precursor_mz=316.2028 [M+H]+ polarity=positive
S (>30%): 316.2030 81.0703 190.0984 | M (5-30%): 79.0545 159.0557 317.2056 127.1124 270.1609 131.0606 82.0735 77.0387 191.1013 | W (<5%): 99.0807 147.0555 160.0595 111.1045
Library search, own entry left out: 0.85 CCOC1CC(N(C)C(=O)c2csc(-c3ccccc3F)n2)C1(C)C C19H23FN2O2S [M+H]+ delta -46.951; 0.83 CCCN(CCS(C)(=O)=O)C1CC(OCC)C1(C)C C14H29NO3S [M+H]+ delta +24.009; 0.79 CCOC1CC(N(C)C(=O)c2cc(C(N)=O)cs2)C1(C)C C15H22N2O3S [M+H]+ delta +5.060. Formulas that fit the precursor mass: C18H25N3O2 (+2.7 ppm), C17H30ClNO2 (-3.1 ppm), C13H26ClN7 (+5.4 ppm), C13H23F2N7 (-8.8 ppm); 18 CHNOPSFCl formulas within 10 ppm. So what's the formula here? C18H25N3O2. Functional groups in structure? tertiary amine, pyridine, pyrimidine. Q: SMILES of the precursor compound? CCOC1CC(N(C)Cc2cc(=O)n3ccccc3n2)C1(C)C. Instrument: Bruker timsTOF Pro 2. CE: stepped 20/40/60 eV. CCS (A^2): 178.2.
